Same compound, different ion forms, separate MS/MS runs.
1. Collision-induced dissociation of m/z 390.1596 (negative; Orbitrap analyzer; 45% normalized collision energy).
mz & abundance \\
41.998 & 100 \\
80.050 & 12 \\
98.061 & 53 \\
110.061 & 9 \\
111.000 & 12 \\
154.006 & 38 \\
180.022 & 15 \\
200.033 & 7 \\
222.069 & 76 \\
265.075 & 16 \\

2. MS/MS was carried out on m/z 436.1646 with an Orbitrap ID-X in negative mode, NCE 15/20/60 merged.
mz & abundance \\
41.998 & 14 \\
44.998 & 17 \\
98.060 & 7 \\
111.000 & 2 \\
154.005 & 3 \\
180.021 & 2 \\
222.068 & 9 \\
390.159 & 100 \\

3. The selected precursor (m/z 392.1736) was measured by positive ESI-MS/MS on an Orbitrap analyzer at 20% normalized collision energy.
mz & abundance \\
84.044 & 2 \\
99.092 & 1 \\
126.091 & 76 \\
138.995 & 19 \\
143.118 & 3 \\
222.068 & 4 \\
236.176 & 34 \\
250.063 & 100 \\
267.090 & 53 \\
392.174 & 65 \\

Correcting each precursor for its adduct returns 391.1669 from 390.1596 as [M-H]-; 391.1664 from 436.1646 as [M+HCOO]-; 391.1663 from 392.1736 as [M+H]+.
Neutral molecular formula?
C20H26ClN3O3
Fragment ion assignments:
from the [M+H]+ precursor, 267.090 C13H16ClN2O2+; 250.063 C13H13ClNO2+; 236.176 C13H22N3O+; 138.995 C7H4ClO+; 126.091 C7H12NO+
Enter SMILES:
c1(Cl)ccc(C(=O)N2CCCC(C(=O)NC3CC(=O)N(C(C)C)C3)C2)cc1
